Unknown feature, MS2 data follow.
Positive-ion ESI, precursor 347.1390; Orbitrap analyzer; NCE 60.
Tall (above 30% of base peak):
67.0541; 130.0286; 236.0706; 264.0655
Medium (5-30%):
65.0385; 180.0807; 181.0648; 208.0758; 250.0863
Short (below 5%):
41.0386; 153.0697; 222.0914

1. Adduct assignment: [M+H]+
2. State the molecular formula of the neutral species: C21H18N2O3
3. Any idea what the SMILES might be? Cc1cc(N2C(=O)c3ccccc3C2=O)ccc1C(=O)N1CC=CCC1
